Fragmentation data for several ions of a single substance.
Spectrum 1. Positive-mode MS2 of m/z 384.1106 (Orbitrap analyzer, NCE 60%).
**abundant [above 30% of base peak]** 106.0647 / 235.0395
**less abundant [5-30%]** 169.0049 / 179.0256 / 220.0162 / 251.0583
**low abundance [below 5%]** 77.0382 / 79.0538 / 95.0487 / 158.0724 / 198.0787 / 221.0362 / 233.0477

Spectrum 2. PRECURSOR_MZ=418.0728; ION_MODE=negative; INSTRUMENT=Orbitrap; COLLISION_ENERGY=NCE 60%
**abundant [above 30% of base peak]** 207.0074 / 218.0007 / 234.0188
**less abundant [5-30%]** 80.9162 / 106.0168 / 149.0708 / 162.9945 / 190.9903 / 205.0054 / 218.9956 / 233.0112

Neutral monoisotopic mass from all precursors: 383.1033 from 384.1106 as [M+H]+; 383.1034 from 418.0728 as [M+Cl]-.
Q: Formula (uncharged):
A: C20H18ClN3O3
Q: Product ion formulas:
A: from the [M+H]+ precursor, 251.0583 C12H12ClN2O2+, 220.0162 C11H7ClNO2+, 179.0256 C10H8ClO+, 106.0647 C7H8N+, 79.0538 C6H7+
Q: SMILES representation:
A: COc1ccc(-c2ccc(C=NNC(=O)CNc3ccccc3)o2)cc1Cl
